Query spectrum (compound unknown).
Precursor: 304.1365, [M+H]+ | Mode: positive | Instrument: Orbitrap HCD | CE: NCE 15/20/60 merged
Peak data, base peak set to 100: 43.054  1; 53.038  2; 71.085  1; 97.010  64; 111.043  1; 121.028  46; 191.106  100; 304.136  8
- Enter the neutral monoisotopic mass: 303.1293
- Composition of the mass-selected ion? C17H22NO2S+
- Main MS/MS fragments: 191.106 C12H15O2+, 121.028 C7H5O2+, 97.010 C5H5S+
- Which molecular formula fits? C17H21NO2S
- Functional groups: amide; benzene ring; thiophene
- Molecular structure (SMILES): CC(C)CCOc1ccc(C(=O)NCc2cccs2)cc1
